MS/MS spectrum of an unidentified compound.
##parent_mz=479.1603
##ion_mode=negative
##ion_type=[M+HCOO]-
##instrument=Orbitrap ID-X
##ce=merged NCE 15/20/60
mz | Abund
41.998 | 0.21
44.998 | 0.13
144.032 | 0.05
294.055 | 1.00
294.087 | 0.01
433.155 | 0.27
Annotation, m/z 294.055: C12H12N3O4S-
From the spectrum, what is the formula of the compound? C20H26N4O5S
Functional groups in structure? amide; sulfonamide; benzene ring; morpholine
What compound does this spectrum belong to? N-(4-METHYLCYCLOHEXYL)-5-[4-(MORPHOLINE-4-SULFONYL)PHENYL]-1,3,4-OXADIAZOLE-2-CARBOXAMIDE
Output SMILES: CC1CCC(NC(=O)c2nnc(-c3ccc(S(=O)(=O)N4CCOCC4)cc3)o2)CC1
